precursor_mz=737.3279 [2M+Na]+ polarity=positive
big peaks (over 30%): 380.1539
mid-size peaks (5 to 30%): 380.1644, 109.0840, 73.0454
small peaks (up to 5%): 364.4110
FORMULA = C19H23N3O4
RDBE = 10
INSTRUMENT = Bruker timsTOF Pro 2
COLLISION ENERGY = 60 eV
CCS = 254.2
